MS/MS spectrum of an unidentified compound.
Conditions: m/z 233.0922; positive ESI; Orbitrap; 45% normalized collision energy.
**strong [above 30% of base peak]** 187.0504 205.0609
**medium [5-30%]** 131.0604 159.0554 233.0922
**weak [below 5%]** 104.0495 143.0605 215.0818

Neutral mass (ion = [M+H]+): 233.0922 - 1.0073 = 232.0849 Da.
Note: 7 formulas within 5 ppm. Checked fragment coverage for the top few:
C12H12N2O3 +0.6 ppm, 100%
C10H14F2N2S +1.5 ppm, 56%
C9H16ClF3O +3.2 ppm, 0%
C7H13ClN6O +4.3 ppm, 25%
m/z 187.0504 fits C12H12N2O3 (as C10H7N2O2+) and rules out C10H14F2N2S.
Best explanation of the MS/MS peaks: C12H12N2O3 (+0.6 ppm, RDBE 8).
The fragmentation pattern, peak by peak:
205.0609 C10H9N2O3+, loss of ethylene (C2H4)
187.0504 C10H7N2O2+, loss of C2H6O
159.0554 C9H7N2O+, loss of C3H6O2
131.0604 C8H7N2+, loss of C4H6O3
Biosynthetic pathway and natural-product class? Alkaloids > Nicotinic acid alkaloids > Pyridine alkaloids
Name: nalidixic acid; Formula: C12H12N2O3; SMILES: CCn1cc(C(=O)O)c(=O)c2ccc(C)nc21
